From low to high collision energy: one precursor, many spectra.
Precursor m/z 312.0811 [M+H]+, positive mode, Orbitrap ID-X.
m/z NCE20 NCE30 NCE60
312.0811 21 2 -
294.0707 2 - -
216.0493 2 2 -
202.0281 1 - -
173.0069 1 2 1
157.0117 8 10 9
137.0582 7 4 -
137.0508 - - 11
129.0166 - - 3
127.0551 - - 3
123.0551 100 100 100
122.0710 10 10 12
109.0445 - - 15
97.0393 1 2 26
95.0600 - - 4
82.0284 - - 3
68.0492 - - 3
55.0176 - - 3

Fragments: 157.0117 C7H6FOS+; 123.0551 C6H7N2O+; 122.0710 C6H8N3+; 109.0445 C7H6F+; 97.0393 C4H5N2O+
Formula: C13H14FN3O3S
Smiles: Cc1cc(S(=O)(=O)NCCn2ncccc2=O)ccc1F
